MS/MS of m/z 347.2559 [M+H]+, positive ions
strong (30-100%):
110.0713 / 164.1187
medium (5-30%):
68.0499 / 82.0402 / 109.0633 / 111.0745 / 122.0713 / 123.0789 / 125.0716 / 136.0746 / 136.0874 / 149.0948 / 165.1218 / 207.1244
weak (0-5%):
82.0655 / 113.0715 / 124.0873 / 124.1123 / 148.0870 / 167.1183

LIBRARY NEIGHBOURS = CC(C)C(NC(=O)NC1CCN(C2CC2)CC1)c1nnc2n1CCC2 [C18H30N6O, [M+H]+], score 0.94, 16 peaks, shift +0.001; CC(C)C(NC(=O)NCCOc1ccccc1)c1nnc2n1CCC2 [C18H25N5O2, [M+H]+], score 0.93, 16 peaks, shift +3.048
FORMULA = C18H30N6O
SMILES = N(C(=O)NC(c1nnc2n1CCC2)C(C)C)C1CCN(CC2CC2)C1
INSTRUMENT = Bruker timsTOF Pro 2
COLLISION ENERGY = 60 eV
CCS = 187.6
